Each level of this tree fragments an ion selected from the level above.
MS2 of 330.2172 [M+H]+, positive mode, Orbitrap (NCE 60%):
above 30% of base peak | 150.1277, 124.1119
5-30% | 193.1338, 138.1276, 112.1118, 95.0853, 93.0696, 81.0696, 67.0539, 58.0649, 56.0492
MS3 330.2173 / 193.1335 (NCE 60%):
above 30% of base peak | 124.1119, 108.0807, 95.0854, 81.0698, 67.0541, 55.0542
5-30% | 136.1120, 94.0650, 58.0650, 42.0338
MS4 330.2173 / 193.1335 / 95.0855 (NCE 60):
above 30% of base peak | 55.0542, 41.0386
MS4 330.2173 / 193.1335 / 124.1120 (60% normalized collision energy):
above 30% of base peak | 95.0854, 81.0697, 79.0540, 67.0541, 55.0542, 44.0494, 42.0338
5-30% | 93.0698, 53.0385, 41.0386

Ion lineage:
C19H28N3O2+, minus C8H11NO gives C11H17N2O+, minus C4H6N2O gives C7H11+
C19H28N3O2+, minus C8H11NO gives C11H17N2O+, minus C3H3NO gives C8H14N+
{"formula": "C19H27N3O2", "smiles": "CCOc1ccc(NC(=O)N2CC(N3CC4CCCC4C3)C2)cc1"}
